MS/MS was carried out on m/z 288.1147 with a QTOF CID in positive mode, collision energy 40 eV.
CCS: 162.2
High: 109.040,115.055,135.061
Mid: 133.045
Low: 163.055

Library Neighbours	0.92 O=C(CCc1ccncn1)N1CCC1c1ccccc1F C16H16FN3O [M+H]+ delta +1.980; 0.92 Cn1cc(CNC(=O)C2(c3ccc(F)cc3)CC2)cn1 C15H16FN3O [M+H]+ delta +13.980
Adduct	[M+H-NH3]+
Formula	C15H17FN4O2
Fragments	135.061 C9H8F+; 133.045 C9H6F+; 115.055 C9H7+; 109.040 C5H5N2O+
Groups	amide; benzene ring; pyrazole; aryl fluoride
Smiles	Cc1cc(C(=O)NCC(Cc2ccc(F)cc2)C(N)=O)[nH]n1
